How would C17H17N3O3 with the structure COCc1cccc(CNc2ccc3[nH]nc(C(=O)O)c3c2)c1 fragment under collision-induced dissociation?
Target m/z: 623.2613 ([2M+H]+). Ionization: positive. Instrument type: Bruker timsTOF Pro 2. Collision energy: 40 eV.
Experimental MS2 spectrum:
mz[308.102]=0.06, mz[280.110]=0.74 [C16H14N3O2+], mz[135.081]=1.00 [C9H11O+], mz[105.072]=0.07, mz[105.068]=0.14
Ion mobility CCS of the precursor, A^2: 238.3
